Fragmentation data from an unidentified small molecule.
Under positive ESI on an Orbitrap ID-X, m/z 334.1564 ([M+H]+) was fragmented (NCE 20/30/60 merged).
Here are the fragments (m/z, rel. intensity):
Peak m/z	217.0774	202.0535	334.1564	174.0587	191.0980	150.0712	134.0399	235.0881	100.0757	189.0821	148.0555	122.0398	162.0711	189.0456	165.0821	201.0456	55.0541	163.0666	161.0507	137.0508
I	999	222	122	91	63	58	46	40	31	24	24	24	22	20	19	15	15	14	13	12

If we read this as [M+H]+, the neutral should be 334.1564 - 1.0073 = 333.1491 Da.
5 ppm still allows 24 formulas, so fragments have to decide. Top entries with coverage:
C8H22F2N7O3P +0.4 ppm, 77%
C17H20FN3O3 +0.8 ppm, 100%
C18H24NO3P -0.8 ppm, 86%
C10H26ClFN5O2P -1.6 ppm, 65%
C11H21FN7O2P +3.9 ppm, 96%
Fragment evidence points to C17H20FN3O3; deviation +0.8 ppm, 9 rings plus double bonds.
Major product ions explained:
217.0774 C12H10FN2O+, loss of C5H11NO2
202.0535 C11H7FN2O+, loss of C6H14NO2
191.0980 C11H12FN2+, loss of C6H9NO3
174.0587 C10H7FN2+, loss of C7H14NO3
100.0757 C5H10NO+, loss of C12H11FN2O2
Answer: C17H20FN3O3, CCc1c(C(=O)NCC(C)CC(=O)O)cnn1-c1ccc(F)cc1
